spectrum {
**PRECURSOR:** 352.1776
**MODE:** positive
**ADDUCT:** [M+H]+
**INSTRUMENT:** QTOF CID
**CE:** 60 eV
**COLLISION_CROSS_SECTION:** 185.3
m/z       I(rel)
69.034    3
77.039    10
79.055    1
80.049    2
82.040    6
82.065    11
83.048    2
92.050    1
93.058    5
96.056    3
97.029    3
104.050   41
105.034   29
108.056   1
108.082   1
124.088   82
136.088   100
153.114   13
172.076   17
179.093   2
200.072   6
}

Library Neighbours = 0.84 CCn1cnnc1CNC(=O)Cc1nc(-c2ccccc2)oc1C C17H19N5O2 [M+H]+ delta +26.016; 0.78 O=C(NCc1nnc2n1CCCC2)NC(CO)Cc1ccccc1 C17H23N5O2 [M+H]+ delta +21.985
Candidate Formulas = C19H21N5O2 (+2.3 ppm), C16H25ClF3N3 (+4.0 ppm), C16H25N5O2S (-7.3 ppm); 40 CHNOPSFCl formulas within 10 ppm
Formula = C19H21N5O2
Smiles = Cc1oc(-c2ccccc2)nc1CC(=O)NCc1nnc2n1CCCC2
